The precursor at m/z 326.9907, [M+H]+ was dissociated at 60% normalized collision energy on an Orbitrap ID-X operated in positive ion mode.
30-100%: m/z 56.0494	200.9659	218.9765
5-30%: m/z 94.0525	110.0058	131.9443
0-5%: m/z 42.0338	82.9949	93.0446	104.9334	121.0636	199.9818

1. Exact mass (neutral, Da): 325.9837
2. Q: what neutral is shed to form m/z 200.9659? C5H6N2S
3. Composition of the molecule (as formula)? C11H11BrN4OS
4. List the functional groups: amide; thiophene; pyrazole; aryl bromide
5. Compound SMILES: Cc1c(Br)c(C(=O)NN=Cc2ccsc2)nn1C
